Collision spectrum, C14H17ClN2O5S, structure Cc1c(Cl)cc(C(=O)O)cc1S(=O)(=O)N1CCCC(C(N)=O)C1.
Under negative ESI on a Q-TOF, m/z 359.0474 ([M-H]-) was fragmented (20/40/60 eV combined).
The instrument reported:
m/z|intensidad
98.0608|8
125.0155|7
188.9779|45
203.9890|16
230.0041|5
272.0515|36
315.0576|100
359.0466|89
